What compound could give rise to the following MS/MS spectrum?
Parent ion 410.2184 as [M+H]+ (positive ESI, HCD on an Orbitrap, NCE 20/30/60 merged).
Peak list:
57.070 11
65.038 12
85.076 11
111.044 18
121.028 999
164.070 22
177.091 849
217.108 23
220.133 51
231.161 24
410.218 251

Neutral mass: 409.2114. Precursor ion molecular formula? C22H28N5O3+. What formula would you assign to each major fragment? 220.133 C13H18NO2+; 177.091 C11H13O2+; 121.028 C7H5O2+. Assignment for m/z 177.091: C11H13O2+. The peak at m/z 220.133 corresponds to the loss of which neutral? C9H10N4O. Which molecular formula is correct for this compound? C22H27N5O3. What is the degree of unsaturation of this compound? 12. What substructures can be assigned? amide, benzene ring, pyrazole. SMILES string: CCCCOc1ccc(C(=O)NCCn2nc(-n3nc(C)cc3C)ccc2=O)cc1.
